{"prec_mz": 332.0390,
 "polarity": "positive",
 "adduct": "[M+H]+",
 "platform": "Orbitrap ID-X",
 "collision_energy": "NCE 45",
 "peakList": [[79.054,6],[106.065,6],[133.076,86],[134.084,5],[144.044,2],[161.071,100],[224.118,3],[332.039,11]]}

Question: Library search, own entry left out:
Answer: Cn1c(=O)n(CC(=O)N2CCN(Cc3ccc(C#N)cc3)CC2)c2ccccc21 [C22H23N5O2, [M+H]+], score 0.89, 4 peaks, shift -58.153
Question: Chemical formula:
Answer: C15H14BrN3O
Question: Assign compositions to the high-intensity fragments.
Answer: 161.071 C9H9N2O+, 134.084 C8H10N2+, 133.076 C8H9N2+, 79.054 C6H7+
Question: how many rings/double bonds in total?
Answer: 10
Question: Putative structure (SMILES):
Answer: O=C(Nc1ccccc1Br)c1ncnc2c1CCCC2
